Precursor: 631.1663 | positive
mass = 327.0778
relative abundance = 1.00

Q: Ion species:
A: [2M+Na]+
Q: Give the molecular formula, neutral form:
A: C15H16N2O3S
Q: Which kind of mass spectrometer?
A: Bruker timsTOF Pro 2
Q: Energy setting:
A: 20 eV
Q: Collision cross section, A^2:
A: 248.5
